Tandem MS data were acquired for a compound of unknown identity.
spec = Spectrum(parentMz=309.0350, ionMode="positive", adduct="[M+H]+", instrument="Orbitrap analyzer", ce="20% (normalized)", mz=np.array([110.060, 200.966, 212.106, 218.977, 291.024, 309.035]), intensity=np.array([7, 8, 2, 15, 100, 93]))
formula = C12H13BrN4O
groups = amide; pyridine; pyrazole; aryl bromide
smiles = Cc1c(Br)c(C(=O)NCc2ccccn2)nn1C
